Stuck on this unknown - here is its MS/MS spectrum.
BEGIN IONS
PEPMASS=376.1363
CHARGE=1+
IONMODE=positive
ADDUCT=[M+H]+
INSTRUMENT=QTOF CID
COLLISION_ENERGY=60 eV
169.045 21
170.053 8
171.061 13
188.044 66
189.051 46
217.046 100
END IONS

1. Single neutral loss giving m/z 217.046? C7H13NO3
2. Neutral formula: C20H19F2NO4
3. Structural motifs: carboxylic acid, amide, benzene ring, aryl fluoride
4. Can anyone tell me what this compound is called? 2-(4-{3,4'-difluoro-[1,1'-biphenyl]-4-amido}oxan-4-yl)acetic acid
5. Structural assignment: C1(CC(=O)O)(NC(=O)c2ccc(-c3ccc(F)cc3)cc2F)CCOCC1
